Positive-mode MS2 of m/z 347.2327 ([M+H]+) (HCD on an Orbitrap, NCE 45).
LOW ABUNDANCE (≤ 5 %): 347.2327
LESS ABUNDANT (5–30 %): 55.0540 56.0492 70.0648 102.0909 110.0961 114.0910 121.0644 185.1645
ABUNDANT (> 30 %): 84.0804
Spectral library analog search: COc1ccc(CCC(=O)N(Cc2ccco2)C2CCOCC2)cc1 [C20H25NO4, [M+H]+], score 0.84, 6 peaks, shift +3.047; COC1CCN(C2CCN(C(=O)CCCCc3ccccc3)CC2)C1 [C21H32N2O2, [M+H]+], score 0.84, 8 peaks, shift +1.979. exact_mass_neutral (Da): 346.2256. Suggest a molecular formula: C20H30N2O3. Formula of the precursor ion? C20H31N2O3+. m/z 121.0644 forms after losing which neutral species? C12H22N2O2. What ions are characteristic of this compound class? 121.0644 = methoxybenzyl; 84.0804 = tetrahydropyridinium (piperidine type); 70.0648 = pyrrolinium (proline/pyrrolidine immonium). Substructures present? amide; methoxy; tertiary amine; benzene ring; piperidine; pyrrolidine. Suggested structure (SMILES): O=C(CCc1ccc(OC)cc1)N1CCC(N2CCC(OC)C2)CC1.
